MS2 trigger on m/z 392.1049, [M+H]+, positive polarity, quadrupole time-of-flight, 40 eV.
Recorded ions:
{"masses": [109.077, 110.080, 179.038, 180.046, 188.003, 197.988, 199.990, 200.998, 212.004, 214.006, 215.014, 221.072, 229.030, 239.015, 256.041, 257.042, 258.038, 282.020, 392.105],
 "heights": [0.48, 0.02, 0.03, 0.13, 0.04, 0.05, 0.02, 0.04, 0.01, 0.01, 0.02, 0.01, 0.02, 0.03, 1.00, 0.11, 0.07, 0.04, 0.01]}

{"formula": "C18H19Cl2N5O", "smiles": "Cc1c(C)nn(-c2ccc(Cl)c(Cl)c2)c1NC(=O)C(C)c1cnn(C)c1"}
